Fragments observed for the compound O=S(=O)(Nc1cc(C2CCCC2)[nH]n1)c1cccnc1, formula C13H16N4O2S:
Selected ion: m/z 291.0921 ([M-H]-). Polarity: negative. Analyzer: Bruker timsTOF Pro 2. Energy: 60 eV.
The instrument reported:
strong (>30%): 78.0347 [C5H4N-]
medium (5-30%): 141.9964 [C5H4NO2S-] 150.1030 [C8H12N3-]
weak (<5%): 94.0301
CCS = 243.4
